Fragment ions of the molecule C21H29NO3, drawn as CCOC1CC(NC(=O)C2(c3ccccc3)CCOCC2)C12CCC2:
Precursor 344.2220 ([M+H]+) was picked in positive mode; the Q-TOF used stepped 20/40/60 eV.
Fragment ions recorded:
77.0392:93[C6H5+] 83.0499:22[C5H7O+] 91.0550:429[C7H7+] 93.0706:74[C7H9+] 103.0554:117[C8H7+] 105.0707:172[C8H9+] 111.0809:29[C7H11O+] 115.0550:36[C9H7+] 116.0624:24[C9H8+] 117.0708:169[C9H9+] 128.0628:81[C10H8+] 131.0866:316[C10H11+] 133.0657:31[C9H9O+] 133.1019:22[C10H13+] 139.1126:23[C9H15O+] 143.0864:218[C11H11+] 161.0971:999[C11H13O+] 344.2222:977[C21H30NO3+]
